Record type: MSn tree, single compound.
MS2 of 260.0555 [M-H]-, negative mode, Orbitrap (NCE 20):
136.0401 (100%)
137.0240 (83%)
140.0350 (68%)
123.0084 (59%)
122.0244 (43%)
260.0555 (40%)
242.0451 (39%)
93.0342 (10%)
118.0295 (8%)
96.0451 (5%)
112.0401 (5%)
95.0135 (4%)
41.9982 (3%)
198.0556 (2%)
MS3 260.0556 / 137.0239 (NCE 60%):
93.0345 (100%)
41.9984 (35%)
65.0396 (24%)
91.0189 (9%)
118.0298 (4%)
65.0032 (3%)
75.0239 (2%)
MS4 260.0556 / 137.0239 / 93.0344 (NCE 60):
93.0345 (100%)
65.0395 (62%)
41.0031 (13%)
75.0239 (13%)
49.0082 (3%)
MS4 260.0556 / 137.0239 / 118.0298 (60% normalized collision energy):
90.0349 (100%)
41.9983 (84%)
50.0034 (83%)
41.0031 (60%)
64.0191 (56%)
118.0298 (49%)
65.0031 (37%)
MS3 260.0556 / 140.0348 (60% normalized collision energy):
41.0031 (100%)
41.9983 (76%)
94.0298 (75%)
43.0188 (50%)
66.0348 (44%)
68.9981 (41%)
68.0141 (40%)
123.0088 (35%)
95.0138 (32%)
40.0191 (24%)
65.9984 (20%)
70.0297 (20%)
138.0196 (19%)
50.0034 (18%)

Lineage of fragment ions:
C13H10NO5-, minus C6H5NO2 gives C7H5O3-, minus CO2 gives C6H5O-
C13H10NO5-, minus C7H4O2 gives C6H6NO3-
formula	C13H11NO5
smiles	O=C(NC1=CC(=O)C2OC2C1O)c1ccccc1O
name	(+)-DHMEQ
